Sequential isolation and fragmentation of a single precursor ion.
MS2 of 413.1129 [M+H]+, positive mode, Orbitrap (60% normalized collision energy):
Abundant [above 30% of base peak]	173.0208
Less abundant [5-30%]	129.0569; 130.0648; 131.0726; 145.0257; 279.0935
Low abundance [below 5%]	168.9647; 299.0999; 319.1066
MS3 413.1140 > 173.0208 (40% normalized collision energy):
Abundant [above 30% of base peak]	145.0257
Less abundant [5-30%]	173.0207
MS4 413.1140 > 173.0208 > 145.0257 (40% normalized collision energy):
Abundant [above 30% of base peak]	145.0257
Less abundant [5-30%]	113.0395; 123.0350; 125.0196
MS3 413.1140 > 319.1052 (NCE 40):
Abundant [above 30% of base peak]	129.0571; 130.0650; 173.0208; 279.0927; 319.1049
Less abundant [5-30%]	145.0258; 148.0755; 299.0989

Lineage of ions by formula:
C19H20F3N2O3S+ -(C11H16N2O2S)-> C8H4F3O+ -(CO)-> C7H4F3+
C19H20F3N2O3S+ -(C2H6O2S)-> C17H14F3N2O+
Which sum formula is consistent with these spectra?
C19H19F3N2O3S
Can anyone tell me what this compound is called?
N-[1-(ethanesulfonyl)-1,2,3,4-tetrahydroquinolin-6-yl]-2-(trifluoromethyl)benzamide
Translate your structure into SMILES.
CCS(=O)(=O)N1CCCc2cc(NC(=O)c3ccccc3C(F)(F)F)ccc21
